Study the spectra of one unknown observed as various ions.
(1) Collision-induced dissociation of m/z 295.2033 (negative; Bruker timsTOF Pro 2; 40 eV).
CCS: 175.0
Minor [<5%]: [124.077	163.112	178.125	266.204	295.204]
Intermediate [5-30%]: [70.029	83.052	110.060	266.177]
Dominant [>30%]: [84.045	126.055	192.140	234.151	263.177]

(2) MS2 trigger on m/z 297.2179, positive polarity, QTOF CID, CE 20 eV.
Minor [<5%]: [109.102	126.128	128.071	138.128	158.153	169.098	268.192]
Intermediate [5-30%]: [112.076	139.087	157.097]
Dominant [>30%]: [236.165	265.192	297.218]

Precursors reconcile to 296.2106 from 295.2033 as [M-H]-; 296.2106 from 297.2179 as [M+H]+.
Question: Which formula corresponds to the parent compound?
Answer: C16H28N2O3
Question: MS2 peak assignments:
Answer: from the [M-H]- precursor, 263.177 C15H23N2O2-, 234.151 C14H20NO2-, 192.140 C12H18NO-, 126.055 C6H8NO2-, 84.045 C4H6NO-
Question: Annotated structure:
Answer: COCCC1(CNC(=O)C2(C)CCC(=O)NC2)CCCC1
